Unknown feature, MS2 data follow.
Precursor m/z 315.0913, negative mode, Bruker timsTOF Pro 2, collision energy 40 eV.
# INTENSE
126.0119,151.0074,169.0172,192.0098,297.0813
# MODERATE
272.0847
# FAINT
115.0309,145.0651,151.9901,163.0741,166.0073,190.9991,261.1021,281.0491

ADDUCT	[M-H]-
FORMULA	C17H17ClN2O2
SMILES	Cc1ccc(CCC(=O)Nc2ccc(Cl)cc2C(N)=O)cc1
NAME	5-chloro-2-[3-(4-methylphenyl)propanamido]benzamide
